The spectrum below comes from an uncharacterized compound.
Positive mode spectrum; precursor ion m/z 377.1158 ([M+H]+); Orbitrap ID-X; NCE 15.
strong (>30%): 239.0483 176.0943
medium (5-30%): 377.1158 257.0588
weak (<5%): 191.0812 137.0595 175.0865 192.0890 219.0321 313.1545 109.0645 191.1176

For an [M+H]+ ion, the uncharged species has mass 377.1158 - 1.0073 = 376.1085 Da.
Accurate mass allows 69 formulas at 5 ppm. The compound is C18H20N2O5S (-2.0 ppm, 10 rings plus double bonds).
Taking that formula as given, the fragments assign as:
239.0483 C10H11N2O3S+, loss of C8H10O2
176.0943 C10H12N2O+, loss of C8H9O4S
Correct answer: COc1ccc(OC)c(S(=O)(=O)Nc2cccc(N3CCCC3=O)c2)c1 with formula C18H20N2O5S
Closely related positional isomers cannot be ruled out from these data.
